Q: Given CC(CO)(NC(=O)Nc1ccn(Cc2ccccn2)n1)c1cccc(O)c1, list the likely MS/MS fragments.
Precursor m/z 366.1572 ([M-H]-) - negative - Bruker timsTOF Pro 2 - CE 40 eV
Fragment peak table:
high, over 30%:
119.050 [C8H7O-],136.077 [C8H10NO-]
mid, 5 to 30%:
81.033,93.034 [C6H5O-],94.041 [C4H4N3-],134.061 [C8H8NO-],149.060 [C9H9O2-],162.055 [C9H8NO2-]
